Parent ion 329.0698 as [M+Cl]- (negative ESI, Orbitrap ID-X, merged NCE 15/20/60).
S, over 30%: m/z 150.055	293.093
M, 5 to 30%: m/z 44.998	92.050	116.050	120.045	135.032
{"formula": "C17H14N2O3", "smiles": "COC(=O)c1ccccc1NC(=O)c1c[nH]c2ccccc12", "name": "Cephalandole B"}
